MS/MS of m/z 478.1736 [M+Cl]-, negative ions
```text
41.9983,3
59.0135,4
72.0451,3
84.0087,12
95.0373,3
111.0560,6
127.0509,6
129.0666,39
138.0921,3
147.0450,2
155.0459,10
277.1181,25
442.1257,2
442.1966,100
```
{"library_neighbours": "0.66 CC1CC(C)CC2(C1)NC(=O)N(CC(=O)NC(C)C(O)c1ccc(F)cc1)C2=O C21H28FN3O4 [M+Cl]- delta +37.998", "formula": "C23H29N3O6", "neutral_losses": "ClH (hydrogen chloride) to 442.1966", "groups": "carboxylic acid; amide; alcohol; benzene ring; pyrrolidine", "smiles": "Cc1cc(C(C(=O)N2CC(O)CC2C(=O)NC(CC(=O)O)c2ccccc2)C(C)C)on1", "name": "VHL Ligand 8", "instrument": "Orbitrap ID-X, MSn scans merged into one pseudo-MS2", "collision_energy": "NCE 15/20/40/60 merged"}
